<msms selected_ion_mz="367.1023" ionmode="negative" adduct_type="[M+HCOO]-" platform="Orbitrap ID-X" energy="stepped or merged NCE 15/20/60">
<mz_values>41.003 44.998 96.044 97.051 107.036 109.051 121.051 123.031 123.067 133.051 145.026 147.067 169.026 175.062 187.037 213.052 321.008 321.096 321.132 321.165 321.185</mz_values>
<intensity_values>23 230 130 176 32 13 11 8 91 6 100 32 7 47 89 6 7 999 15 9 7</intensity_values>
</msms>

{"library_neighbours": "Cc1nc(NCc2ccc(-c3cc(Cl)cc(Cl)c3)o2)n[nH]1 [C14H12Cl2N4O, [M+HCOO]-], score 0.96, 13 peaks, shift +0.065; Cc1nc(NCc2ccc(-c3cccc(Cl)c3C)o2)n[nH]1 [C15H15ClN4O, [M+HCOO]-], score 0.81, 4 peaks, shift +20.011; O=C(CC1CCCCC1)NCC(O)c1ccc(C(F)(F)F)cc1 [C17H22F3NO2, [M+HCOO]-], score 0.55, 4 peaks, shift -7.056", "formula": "C15H13F3N4O", "fragments": "321.096 C15H12F3N4O-, 175.062 C8H7N4O-, 145.026 C7H4F3-, 97.051 C3H5N4-, 96.044 C3H4N4-", "smiles": "c1cc(-c2cccc(C(F)(F)F)c2)oc1CNc1n[nH]c(C)n1"}
